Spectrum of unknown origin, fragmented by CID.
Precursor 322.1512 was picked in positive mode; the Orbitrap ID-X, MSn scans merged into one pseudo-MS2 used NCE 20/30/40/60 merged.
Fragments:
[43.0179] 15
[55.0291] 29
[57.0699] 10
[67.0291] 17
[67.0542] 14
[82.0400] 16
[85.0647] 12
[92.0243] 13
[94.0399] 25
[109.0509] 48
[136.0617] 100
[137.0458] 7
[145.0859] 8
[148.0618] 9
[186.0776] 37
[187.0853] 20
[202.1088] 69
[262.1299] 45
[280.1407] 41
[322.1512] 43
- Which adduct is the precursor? [M+H]+
- Major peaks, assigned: 280.1407 C12H18N5O3+, 262.1299 C12H16N5O2+, 202.1088 C10H12N5+, 186.0776 C9H8N5+, 136.0617 C5H6N5+
- What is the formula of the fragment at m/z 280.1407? C12H18N5O3+
- Which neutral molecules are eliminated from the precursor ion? C2H2O (ketene) to 280.1407; C2H4O2 (acetic acid) to 262.1299
- From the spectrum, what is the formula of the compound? C14H19N5O4
- Notes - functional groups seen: ester, imidazole, pyrimidine
- Structure, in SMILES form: CC(=O)OCC(CCn1cnc2cnc(N)nc21)COC(C)=O
- Best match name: famciclovir
